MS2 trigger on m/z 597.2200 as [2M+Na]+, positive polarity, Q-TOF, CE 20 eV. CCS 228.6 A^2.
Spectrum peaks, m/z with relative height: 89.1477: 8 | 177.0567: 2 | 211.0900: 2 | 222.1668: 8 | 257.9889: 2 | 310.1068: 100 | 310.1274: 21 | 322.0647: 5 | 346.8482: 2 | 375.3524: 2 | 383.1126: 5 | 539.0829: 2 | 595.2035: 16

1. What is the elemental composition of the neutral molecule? C16H17NO4
2. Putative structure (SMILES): O=C(CC1OC(=O)c2ccccc21)NC1COC2(CC2)C1
